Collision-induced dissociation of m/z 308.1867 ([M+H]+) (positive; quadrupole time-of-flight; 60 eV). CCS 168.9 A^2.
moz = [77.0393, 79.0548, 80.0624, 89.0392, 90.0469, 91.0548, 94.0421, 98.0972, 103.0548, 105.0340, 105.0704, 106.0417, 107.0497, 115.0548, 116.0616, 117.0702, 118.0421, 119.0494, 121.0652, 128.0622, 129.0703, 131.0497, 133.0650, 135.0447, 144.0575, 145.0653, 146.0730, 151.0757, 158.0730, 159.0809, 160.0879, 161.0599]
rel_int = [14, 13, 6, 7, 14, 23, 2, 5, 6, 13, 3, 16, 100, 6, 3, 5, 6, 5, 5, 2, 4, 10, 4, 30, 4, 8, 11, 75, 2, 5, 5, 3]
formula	C17H25NO4
rdbe	6
groups	carboxylic acid; methoxy; tertiary amine; benzene ring; piperidine
smiles	COc1ccc(CCC2CCCCN2CC(=O)O)cc1OC
